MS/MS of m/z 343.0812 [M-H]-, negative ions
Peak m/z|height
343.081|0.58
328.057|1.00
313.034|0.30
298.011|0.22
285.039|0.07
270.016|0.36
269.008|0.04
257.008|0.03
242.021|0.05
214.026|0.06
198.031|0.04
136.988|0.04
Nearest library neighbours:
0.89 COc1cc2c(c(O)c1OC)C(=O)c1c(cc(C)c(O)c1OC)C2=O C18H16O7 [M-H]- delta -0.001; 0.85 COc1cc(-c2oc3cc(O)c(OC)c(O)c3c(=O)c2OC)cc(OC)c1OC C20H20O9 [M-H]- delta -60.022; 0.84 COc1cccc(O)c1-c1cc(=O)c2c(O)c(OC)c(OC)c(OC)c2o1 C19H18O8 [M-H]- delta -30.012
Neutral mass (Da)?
344.0896
Candidate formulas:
C12H25O5PS2 (+1.1 ppm), C16H22Cl2N2S (+1.2 ppm), C19H15ClF2N2 (-2.1 ppm), C13H23Cl2FN2OS (-2.2 ppm), C18H16O7 (-3.3 ppm); 53 CHNOPSFCl formulas within 5 ppm
What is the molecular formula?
C18H16O7
Formula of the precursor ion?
C18H15O7-
Interpreted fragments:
328.057 C17H12O7-; 313.034 C16H9O7-; 285.039 C15H9O6-
Origin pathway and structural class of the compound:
Shikimates and Phenylpropanoids > Flavonoids
Proposed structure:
COc1ccc(-c2cc(=O)c3c(O)c(OC)c(OC)cc3o2)cc1O
Name:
Eupatorin
Literature-reported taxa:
Salvia plebeia, Orthosiphon grandiflorus and others
MS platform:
Orbitrap ID-X
Collision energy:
stepped or merged NCE 20/30/60
